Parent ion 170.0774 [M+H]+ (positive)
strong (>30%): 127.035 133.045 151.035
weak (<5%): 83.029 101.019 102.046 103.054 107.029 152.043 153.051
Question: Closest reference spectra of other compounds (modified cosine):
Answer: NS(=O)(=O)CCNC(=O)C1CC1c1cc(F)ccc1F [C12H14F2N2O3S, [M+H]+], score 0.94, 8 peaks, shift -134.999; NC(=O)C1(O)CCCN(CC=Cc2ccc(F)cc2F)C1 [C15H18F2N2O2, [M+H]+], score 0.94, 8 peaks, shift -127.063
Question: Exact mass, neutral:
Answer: 169.0703
Question: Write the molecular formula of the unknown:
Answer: C9H9F2N
Question: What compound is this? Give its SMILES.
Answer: c1(F)ccc(C2CC2N)cc1F
Question: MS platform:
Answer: Orbitrap ID-X
Question: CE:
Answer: 60% (normalized)
